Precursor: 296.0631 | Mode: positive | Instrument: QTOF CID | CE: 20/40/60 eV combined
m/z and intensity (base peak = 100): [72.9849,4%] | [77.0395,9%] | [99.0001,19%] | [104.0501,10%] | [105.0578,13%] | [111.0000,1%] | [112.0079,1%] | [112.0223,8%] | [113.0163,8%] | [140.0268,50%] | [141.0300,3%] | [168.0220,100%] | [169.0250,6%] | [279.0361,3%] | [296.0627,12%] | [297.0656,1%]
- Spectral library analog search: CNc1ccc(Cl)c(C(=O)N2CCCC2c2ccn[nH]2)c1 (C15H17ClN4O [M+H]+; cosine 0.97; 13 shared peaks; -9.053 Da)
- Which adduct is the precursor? [M+H]+
- Give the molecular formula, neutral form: C13H14ClN3OS
- Determine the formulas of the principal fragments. 140.0268 C7H7ClN+, 112.0223 C5H6NS+, 105.0578 C7H7N+, 104.0501 C7H6N+, 77.0395 C6H5+
- Loss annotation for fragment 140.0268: C6H8N2OS
- Structural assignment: Clc1ccc(NC)cc1C(=O)NCc1nc(C)cs1
- Can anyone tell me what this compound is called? 2-chloro-N-[(4-methyl-1,3-thiazol-2-yl)methyl]-5-(methylamino)benzamide
